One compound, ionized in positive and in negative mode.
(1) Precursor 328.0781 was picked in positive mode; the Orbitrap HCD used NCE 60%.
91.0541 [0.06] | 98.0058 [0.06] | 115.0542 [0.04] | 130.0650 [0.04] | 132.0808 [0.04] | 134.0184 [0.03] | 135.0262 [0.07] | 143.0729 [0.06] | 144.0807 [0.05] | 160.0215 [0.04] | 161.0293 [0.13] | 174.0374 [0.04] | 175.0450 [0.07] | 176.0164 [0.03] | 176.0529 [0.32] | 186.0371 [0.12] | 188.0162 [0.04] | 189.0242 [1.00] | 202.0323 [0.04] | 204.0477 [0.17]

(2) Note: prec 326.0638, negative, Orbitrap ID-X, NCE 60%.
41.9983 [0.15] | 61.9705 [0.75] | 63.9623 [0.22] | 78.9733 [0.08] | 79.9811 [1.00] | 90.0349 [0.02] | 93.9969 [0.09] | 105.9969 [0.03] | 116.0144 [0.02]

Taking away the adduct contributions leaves 327.0708 from 328.0781 as [M+H]+; 327.0711 from 326.0638 as [M-H]-.
Formula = C13H17N3O3S2
Fragments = from the [M-H]- precursor, 93.9969 CH4NO2S-; 79.9811 H2NO2S-; 63.9623 O2S-; 61.9705 NOS-; 41.9983 CNO-
Smiles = Cc1ccc(C)n1-c1sccc1C(=O)NCCS(N)(=O)=O
